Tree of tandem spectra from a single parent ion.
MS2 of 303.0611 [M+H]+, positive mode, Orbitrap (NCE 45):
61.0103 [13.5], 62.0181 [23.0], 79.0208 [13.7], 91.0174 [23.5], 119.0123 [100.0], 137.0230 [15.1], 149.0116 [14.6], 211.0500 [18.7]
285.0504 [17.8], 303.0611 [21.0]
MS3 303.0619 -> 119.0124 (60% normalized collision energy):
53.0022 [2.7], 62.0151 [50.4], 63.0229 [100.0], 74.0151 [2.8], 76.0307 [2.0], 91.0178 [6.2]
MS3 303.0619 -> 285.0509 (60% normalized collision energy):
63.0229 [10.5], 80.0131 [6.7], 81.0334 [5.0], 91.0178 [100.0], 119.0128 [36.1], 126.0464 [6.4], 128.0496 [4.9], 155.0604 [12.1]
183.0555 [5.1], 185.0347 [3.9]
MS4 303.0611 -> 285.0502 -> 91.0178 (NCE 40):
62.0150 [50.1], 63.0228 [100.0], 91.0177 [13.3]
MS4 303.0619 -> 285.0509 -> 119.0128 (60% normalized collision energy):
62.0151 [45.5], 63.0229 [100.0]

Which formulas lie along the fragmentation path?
C14H11N2O6+ -(C7H8N2O4)-> C7H3O2+
C14H11N2O6+ -(H2O)-> C14H9N2O5+ -(C8H6N2O4)-> C6H3O+
C14H11N2O6+ -(H2O)-> C14H9N2O5+ -(C7H6N2O3)-> C7H3O2+
Formula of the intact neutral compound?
C14H10N2O6
Tentative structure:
O=C(O)c1cc(N=Nc2ccc(O)c(C(=O)O)c2)ccc1O
Molecule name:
Olsalazine
